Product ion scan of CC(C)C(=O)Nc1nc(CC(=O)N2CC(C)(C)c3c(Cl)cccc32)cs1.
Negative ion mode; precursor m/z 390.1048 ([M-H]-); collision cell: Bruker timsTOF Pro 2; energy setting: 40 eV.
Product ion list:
intense [over 30%]: 111.057; 209.039; 390.104 | moderate [5 to 30%]: 137.990; 138.997; 180.059; 183.036; 293.052 | faint [up to 5%]: 182.052; 272.060; 320.063; 363.094
